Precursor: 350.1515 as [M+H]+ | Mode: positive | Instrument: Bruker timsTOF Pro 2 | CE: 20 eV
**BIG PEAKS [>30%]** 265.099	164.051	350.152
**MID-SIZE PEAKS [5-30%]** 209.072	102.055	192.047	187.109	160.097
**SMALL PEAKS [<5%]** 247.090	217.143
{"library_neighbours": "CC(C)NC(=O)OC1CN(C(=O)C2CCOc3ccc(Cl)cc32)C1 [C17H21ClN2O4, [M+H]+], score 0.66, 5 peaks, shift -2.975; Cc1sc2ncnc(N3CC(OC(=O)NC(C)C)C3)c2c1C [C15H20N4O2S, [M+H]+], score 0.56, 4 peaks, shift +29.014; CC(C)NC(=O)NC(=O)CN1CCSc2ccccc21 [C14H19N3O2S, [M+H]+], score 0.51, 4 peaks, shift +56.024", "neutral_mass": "349.1438", "formula": "C17H20FN3O4", "fragments": "265.099 C13H14FN2O3+, 209.072 C10H10FN2O2+, 192.047 C10H7FNO2+, 164.051 C9H7FNO+, 102.055 C4H8NO2+", "groups": "amide, lactam, carbamate, benzene ring, aryl fluoride", "smiles": "CC(C)NC(=O)OC1CN(C(=O)C2CC(=O)Nc3cc(F)ccc32)C1"}
